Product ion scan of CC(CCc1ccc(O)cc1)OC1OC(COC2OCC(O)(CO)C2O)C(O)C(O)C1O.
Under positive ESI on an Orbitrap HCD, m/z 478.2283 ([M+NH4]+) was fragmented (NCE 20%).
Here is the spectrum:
large, over 30% | 107.0489	115.0388	133.0494	149.0961
medium, 5 to 30% | 149.0597	150.0761	191.1069	245.1175
